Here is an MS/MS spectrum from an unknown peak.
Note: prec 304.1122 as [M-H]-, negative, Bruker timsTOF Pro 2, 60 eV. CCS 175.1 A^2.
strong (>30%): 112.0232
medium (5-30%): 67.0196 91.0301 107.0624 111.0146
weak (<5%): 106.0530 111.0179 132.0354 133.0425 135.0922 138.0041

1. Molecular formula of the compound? C15H19N3O2S
2. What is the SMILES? CCn1cc(C2OCCC2C(=O)Nc2cscc2C)cn1
